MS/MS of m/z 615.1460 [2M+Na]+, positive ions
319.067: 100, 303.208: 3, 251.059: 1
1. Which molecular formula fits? C14H11F3N2O2
2. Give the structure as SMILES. O=C(c1cc(F)cc2cccnc12)N1CC(OC(F)F)C1
3. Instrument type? Bruker timsTOF Pro 2
4. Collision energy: 20/40/60 eV combined
5. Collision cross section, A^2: 238.3
